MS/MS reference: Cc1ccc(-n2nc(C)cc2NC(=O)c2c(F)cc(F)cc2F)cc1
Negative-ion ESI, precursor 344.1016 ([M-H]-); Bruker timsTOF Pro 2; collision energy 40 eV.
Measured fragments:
# dominant (>30%)
111.0046, 131.0115
# intermediate (5-30%)
90.9981
CCS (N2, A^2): 181.0
